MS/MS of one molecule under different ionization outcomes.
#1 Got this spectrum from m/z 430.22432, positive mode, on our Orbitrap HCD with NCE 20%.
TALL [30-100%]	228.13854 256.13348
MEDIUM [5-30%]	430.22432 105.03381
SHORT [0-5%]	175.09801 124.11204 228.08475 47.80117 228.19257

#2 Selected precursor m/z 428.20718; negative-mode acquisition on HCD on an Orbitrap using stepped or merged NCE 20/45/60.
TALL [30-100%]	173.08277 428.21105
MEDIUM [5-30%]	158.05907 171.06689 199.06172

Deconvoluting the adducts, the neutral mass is 429.2170 from 430.22432 as [M+H]+; 429.2145 from 428.20718 as [M-H]-.
Assigned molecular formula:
C25H27N5O2
Peak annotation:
from the [M+H]+ precursor, 256.13348 C16H18NO2+, 228.13854 C15H18NO+, 105.03381 C7H5O+
Propose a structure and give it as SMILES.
Cn1cnnc1-c1cccc(NC(=O)C2CC3CCCCC3N2C(=O)c2ccccc2)c1
